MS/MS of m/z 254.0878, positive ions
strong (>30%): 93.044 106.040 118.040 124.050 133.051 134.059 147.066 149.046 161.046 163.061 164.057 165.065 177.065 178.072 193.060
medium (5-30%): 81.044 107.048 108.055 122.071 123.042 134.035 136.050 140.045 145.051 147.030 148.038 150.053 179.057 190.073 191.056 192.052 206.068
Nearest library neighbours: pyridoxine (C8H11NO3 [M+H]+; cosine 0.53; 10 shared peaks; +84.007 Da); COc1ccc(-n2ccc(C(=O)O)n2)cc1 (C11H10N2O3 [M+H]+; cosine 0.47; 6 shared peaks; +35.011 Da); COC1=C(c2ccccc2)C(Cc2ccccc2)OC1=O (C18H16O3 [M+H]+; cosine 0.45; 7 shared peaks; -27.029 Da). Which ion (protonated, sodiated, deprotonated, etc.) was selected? [M+H]+. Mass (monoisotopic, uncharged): 253.0811. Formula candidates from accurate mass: C9H19NO3S2 (-0.4 ppm), C11H18Cl2FN (+1.9 ppm), C9H11N5O4 (-2.3 ppm), C9H14ClF2N3O (+4.7 ppm); 8 CHNOPSFCl formulas within 5 ppm. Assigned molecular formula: C9H11N5O4. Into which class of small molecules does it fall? Pterins and derivatives. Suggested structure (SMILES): C(O)C(O)C(O)c1cnc2[nH]c(N)nc(=O)c2n1. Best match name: neopterin. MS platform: Orbitrap ID-X. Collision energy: 60% (normalized).
